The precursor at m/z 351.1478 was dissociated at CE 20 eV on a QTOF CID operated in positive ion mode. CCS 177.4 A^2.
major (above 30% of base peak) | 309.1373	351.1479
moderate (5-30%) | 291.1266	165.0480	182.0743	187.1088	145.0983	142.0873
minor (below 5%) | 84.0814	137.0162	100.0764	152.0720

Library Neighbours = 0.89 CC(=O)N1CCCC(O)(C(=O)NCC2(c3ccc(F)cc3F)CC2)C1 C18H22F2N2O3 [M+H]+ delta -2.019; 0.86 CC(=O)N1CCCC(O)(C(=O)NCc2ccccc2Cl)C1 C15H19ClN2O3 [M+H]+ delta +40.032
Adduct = [M+H]+
Formula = C18H23ClN2O3
Fragments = 309.1373 C16H22ClN2O2+, 291.1266 C16H20ClN2O+, 165.0480 C10H10Cl+
Neutral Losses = C2H2O (ketene) to 309.1373
Diagnostic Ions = 84.0814 = tetrahydropyridinium (piperidine type)
Groups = amide; alcohol; benzene ring; piperidine; aryl chloride
Smiles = c1cc(Cl)ccc1C1(CNC(=O)C2(O)CCCN(C(C)=O)C2)CC1
Name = 1-acetyl-N-{[1-(4-chlorophenyl)cyclopropyl]methyl}-3-hydroxypiperidine-3-carboxamide
